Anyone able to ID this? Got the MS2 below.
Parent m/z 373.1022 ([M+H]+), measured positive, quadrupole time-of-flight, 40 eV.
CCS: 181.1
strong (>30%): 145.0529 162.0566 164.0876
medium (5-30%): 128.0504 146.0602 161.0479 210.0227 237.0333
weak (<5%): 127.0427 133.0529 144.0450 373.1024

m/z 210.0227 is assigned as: C9H8NO3S+
What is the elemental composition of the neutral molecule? C19H17FN2O3S
Best-matching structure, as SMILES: Cc1cc(F)cc2c1CN(S(=O)(=O)c1ccc3[nH]c(=O)ccc3c1)CC2
